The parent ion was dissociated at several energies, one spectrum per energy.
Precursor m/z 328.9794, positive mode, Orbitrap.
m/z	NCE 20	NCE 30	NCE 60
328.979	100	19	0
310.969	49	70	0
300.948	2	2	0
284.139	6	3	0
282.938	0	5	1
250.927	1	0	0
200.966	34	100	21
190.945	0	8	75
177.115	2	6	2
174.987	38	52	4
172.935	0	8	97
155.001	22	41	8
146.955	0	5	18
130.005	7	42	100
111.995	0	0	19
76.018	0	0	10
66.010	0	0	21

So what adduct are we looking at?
[M+H]+
Which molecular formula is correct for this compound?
C11H10BrClN4O
Structure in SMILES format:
CCn1ncc(Br)c1C(=O)Nc1ccc(Cl)cn1
